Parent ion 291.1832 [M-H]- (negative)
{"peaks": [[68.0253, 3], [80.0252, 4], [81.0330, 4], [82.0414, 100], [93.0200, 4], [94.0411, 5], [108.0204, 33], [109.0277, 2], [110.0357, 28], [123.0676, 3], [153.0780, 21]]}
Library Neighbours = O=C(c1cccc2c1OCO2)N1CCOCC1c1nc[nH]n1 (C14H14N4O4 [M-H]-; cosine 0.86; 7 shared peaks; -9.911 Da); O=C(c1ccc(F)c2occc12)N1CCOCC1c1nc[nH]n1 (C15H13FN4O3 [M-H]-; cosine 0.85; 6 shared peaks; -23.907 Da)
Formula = C15H24N4O2
Fragments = 153.0780 C6H9N4O-; 110.0357 C4H4N3O-; 108.0204 C4H2N3O-; 94.0411 C4H4N3-; 82.0414 C3H4N3-
Rdbe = 6
Name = 4-cyclooctanecarbonyl-3-(1H-1,2,4-triazol-3-yl)morpholine
Smiles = O=C(C1CCCCCCC1)N1CCOCC1c1nc[nH]n1
Instrument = Bruker timsTOF Pro 2
Collision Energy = 60 eV
Ccs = 170.7
